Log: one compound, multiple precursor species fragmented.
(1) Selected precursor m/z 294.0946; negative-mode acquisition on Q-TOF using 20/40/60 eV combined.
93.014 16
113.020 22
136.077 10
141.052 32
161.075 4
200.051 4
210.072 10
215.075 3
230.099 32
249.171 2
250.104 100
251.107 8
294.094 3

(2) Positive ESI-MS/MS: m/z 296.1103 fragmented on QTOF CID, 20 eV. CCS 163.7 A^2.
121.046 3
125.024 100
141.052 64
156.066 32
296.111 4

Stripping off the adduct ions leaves 295.1019 from 294.0946 as [M-H]-, 295.1030 from 296.1103 as [M+H]+.
Which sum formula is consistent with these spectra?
C15H15F2NO3
MS2 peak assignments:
from the [M-H]- precursor, 250.104 C14H14F2NO-; 230.099 C14H13FNO-; 141.052 C8H7F2-; 113.020 C6H3F2-; 93.014 C6H2F-
Top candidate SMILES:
CC(c1cc(F)ccc1F)N(C)Cc1ccc(C(=O)O)o1
